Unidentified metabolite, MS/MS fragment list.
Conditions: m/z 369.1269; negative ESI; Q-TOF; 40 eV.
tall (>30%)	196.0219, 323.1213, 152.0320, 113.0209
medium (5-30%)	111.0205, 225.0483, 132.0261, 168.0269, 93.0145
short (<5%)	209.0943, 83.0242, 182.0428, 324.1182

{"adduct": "[M+HCOO]-", "precursor_ion": "C17H19F2N2O5-", "fragments": "323.1213 C16H17F2N2O3-; 225.0483 C10H7F2N2O2-; 196.0219 C9H4F2NO2-; 168.0269 C8H4F2NO-; 152.0320 C8H4F2N-; 113.0209 C6H3F2-; 111.0205 C4H3N2O2-; 93.0145 C6H2F-", "neutral_losses": "CH2O2 (formic acid from the adduct) to 323.1213", "formula": "C16H18F2N2O3", "groups": "amide; benzene ring; aryl fluoride", "smiles": "c1c(F)cc(F)cc1C(=O)NCC(=O)N1CC2(CCOCC2)C1", "name": "3,5-difluoro-N-(2-{7-oxa-2-azaspiro[3.5]nonan-2-yl}-2-oxoethyl)benzamide"}
